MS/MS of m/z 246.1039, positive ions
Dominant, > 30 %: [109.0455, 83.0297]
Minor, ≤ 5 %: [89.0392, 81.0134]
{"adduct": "[M+H]+", "neutral_mass": "245.0964", "candidate_formulas": "C5H14ClF2N7 (-0.4 ppm), C13H12FN3O (+0.7 ppm), C8H12F5N3 (+6.1 ppm); 13 CHNOPSFCl formulas within 10 ppm", "formula": "C13H12FN3O", "smiles": "CN(Cc1ccccc1F)C(=O)c1cnccn1", "instrument": "Bruker timsTOF Pro 2", "collision_energy": "60 eV", "ccs": "148.7"}
